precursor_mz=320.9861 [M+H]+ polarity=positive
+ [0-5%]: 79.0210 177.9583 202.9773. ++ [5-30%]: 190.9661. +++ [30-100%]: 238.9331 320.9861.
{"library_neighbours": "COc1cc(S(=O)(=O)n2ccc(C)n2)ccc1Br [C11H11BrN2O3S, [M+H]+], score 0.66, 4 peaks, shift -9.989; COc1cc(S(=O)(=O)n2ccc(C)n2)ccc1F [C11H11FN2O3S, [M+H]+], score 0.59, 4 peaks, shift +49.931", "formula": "C11H10Cl2N2O3S", "fragments": "238.9331 C7H5Cl2O3S+", "smiles": "O=S(=O)(c1ccc(Cl)c(Cl)c1OC)n1cnc(C)c1", "instrument": "Orbitrap ID-X", "collision_energy": "NCE 20"}
